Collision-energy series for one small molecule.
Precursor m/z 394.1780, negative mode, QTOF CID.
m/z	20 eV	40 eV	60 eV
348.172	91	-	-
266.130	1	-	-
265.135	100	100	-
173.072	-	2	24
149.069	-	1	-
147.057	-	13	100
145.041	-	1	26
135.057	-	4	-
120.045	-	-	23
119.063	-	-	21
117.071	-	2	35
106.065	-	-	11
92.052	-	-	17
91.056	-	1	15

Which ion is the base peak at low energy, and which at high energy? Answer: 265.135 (C17H17N2O-) and 147.057 (C8H7N2O-), respectively.
- How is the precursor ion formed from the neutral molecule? [M+HCOO]-
- Annotate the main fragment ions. 348.172 C21H22N3O2-, 265.135 C17H17N2O-, 173.072 C10H9N2O-, 147.057 C8H7N2O-, 145.041 C8H5N2O-, 120.045 C7H6NO-, 119.063 C7H7N2-, 117.071 C9H9-
- Assigned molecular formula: C21H23N3O2
- Structure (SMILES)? O=C(Nc1cccc(C(=O)N2CC(Cc3ccccc3)C2)c1)NC1CC1
